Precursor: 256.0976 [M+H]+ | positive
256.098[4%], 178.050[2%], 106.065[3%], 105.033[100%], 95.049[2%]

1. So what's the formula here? C15H13NO3
2. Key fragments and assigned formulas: 106.065 C7H8N+; 105.033 C7H5O+
3. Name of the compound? Ketorolac
4. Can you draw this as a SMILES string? c1cc(C(=O)c2ccccc2)n2c1C(C(=O)O)CC2
5. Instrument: Orbitrap ID-X
6. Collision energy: 30% (normalized)
